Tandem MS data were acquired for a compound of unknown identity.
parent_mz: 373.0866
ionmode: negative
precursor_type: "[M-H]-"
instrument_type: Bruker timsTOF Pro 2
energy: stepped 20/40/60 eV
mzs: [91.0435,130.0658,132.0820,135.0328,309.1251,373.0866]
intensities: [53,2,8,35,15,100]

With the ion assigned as [M-H]-, the free molecule has mass 373.0866 + 1.0073 = 374.0939.
Taking C18H18N2O5S from the 149 candidates at 10 ppm (+0.6 ppm error, RDBE 11).
MS2 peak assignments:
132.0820 C9H10N-, loss of C9H7NO5S
91.0435 C6H5N-, loss of C12H12NO5S
Annotated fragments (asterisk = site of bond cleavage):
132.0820 *N1CCCc2ccccc21
The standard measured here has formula C18H18N2O5S and structure C1CCN(C(=O)COC(=O)c2ccc(S(N)(=O)=O)cc2)c2ccccc21.
